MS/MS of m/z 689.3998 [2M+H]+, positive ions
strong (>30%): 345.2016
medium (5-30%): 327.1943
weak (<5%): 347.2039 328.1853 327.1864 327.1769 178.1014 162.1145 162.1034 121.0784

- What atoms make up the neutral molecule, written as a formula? C17H24N6O2
- Top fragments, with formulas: 162.1034 C9H12N3+
- In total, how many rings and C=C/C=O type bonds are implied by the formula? 9
- What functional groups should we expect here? amide; alcohol; pyridine
- What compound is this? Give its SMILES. CN(C)c1ccnc(C(=O)NCC2CC(c3nncn3C)CC2O)c1
- Instrument: Bruker timsTOF Pro 2
- Which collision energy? 20/40/60 eV combined
- CCS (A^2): 251.6
